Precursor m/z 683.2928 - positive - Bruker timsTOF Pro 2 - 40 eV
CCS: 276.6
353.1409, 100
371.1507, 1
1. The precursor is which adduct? [2M+Na]+
2. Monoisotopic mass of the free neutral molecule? 330.1514
3. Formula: C17H22N4OS
4. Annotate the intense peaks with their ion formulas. 353.1409 C17H22N4NaOS+
